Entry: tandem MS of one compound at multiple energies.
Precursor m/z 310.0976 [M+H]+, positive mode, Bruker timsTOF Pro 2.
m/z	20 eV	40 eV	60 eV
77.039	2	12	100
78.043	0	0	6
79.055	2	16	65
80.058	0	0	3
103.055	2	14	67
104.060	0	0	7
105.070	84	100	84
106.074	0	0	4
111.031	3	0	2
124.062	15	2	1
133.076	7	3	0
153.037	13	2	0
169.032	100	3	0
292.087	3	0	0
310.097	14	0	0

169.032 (C8H9O2S+) rules the low-energy spectrum, and 77.039 (C6H5+) rules the high-energy one.
Annotate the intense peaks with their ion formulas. 169.032 C8H9O2S+, 153.037 C8H9OS+, 124.062 C4H6N5+, 105.070 C8H9+, 103.055 C8H7+, 77.039 C6H5+
What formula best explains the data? C12H15N5O3S
Proposed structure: CNC(=O)c1nn[nH]c1NS(=O)(=O)c1ccc(C)c(C)c1
Identify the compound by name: 5-(3,4-dimethylbenzenesulfonamido)-N-methyl-1H-1,2,3-triazole-4-carboxamide
